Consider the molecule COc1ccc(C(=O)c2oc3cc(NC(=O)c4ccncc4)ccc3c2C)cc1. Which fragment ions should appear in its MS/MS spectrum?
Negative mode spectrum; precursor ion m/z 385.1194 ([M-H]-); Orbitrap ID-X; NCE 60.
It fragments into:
41.9981	12
44.9977	23
292.0607	100
